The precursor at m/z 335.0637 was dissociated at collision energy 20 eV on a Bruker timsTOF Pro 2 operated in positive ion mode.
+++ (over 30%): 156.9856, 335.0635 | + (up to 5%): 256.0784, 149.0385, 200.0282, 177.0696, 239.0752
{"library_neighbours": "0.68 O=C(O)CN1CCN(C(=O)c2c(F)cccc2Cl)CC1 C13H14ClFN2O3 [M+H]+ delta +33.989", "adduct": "[M+H]+", "candidate_formulas": "C13H16ClFN2O3S (+3.0 ppm), C13H10F4N2O4 (-3.7 ppm), C15H17Cl2FO3 (+7.6 ppm), C12H24Cl2O2S2 (-9.1 ppm), C12H15ClF4O4 (-9.2 ppm); 111 CHNOPSFCl formulas within 10 ppm", "formula": "C13H16ClFN2O3S", "rdbe": "6", "smiles": "CC1CN(C(=O)c2cccc(Cl)c2F)CCN1S(C)(=O)=O", "name": "(2S)-4-(3-chloro-2-fluorobenzoyl)-1-methanesulfonyl-2-methylpiperazine"}
